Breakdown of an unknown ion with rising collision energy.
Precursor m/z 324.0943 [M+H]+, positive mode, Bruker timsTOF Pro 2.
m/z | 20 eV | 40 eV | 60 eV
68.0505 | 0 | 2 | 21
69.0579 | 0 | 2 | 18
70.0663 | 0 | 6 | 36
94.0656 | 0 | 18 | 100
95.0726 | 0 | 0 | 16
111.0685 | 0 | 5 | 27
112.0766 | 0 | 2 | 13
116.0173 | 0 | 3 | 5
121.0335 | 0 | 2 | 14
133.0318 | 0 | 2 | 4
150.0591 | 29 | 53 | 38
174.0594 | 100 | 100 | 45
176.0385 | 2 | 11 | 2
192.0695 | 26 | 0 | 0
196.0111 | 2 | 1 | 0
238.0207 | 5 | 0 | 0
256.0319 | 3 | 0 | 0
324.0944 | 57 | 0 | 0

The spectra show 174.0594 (C7H12NO2S+) as the strongest signal at low energy, with 94.0656 (C6H8N+) taking its place at high energy.
fragments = 192.0695 C7H14NO3S+; 176.0385 C6H10NO3S+; 174.0594 C7H12NO2S+; 150.0591 C5H12NO2S+; 121.0335 C4H9O2S+; 112.0766 C6H10NO+; 111.0685 C6H9NO+; 94.0656 C6H8N+
formula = C12H21NO5S2
smiles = CS(=O)(=O)C1CCN(C(=O)CS(=O)(=O)C2CCCC2)C1
